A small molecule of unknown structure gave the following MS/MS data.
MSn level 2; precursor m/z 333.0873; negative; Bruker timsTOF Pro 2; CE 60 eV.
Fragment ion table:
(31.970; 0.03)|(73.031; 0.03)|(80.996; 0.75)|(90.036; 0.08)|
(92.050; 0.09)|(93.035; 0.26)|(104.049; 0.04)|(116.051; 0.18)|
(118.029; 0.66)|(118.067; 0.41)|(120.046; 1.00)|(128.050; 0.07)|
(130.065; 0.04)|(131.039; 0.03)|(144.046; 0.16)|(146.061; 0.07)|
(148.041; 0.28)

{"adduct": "[M-H]-", "neutral_mass": "334.0941", "precursor_ion": "C14H13F4N2O3-", "fragments": "144.046 C9H6NO-, 120.046 C7H6NO-, 118.067 C8H8N-, 118.029 C7H4NO-, 116.051 C5H7FNO-, 93.035 C6H5O-, 92.050 C6H6N-, 80.996 C2F3-", "formula": "C14H14F4N2O3", "rdbe": "7", "groups": "amide; lactam; benzene ring", "smiles": "O=C1COc2ccccc2N1CCCNC(=O)C(F)(F)C(F)F"}
